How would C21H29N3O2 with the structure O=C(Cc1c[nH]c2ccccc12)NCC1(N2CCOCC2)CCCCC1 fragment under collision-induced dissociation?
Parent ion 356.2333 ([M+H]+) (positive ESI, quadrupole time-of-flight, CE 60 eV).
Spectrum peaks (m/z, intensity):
idx  m/z  Intensity
1  67.0543  5
2  77.0386  2
3  88.0757  9
4  93.0699  3
5  95.0856  19
6  103.0547  3
7  112.1121  6
8  130.0655  100
